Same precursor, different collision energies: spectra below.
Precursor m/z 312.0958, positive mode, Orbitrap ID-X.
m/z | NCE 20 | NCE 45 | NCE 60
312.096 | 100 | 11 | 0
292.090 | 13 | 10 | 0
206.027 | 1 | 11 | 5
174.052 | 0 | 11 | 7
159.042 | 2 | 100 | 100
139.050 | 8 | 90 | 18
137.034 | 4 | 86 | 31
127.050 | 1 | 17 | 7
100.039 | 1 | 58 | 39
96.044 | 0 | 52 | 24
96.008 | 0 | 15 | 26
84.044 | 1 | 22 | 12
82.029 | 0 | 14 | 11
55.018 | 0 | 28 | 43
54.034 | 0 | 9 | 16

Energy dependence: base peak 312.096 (C14H13F3N3O2+) at low CE -> 159.042 (C8H6F3+) at high CE.
{"adduct": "[M+H]+", "fragments": "292.090 C14H12F2N3O2+, 174.052 C8H7F3N+, 159.042 C8H6F3+, 139.050 C6H7N2O2+, 137.034 C6H5N2O2+", "formula": "C14H12F3N3O2", "smiles": "COc1ncc(C(=O)NCc2ccc(C(F)(F)F)cc2)cn1", "name": "2-METHOXY-N-{[4-(TRIFLUOROMETHYL)PHENYL]METHYL}PYRIMIDINE-5-CARBOXAMIDE"}
